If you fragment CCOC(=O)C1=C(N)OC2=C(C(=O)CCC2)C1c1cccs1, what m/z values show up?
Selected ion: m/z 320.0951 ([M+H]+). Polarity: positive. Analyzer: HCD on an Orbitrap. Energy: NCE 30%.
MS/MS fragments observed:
Peak m/z	86.023	113.059	114.055	136.021	164.070	190.050	207.047	208.060	236.091	274.053	320.094
INTENSITY	5	3	9	3	3	13	100	7	11	7	3
